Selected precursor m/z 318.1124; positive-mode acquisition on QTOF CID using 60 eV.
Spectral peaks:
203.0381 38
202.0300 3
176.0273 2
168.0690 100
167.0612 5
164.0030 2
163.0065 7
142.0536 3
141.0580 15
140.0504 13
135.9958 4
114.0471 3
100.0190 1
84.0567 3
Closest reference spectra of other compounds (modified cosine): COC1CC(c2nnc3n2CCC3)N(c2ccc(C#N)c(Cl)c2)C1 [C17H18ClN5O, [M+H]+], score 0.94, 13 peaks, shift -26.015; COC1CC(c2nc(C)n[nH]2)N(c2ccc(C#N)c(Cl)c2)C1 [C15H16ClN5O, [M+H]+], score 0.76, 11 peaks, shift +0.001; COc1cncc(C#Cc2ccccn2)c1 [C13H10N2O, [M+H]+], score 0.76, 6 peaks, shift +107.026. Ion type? [M+H]+. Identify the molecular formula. C15H16ClN5O. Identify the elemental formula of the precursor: C15H17ClN5O+. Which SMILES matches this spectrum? COC1CC(c2nncn2C)N(c2ccc(C#N)c(Cl)c2)C1.
